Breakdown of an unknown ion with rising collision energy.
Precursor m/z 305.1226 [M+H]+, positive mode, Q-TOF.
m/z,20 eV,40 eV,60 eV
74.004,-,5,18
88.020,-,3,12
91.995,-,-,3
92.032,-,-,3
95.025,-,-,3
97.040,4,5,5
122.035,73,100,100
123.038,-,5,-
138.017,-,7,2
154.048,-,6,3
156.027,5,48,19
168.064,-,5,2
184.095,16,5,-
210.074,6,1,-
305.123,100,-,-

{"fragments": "184.095 C7H13F3NO+; 156.027 C4H5F3NO2+", "formula": "C12H15F3N4O2", "smiles": "CC1(C)CN(C(=O)Nc2ccnnc2)CC(C(F)(F)F)O1", "name": "2,2-dimethyl-N-(pyridazin-4-yl)-6-(trifluoromethyl)morpholine-4-carboxamide"}
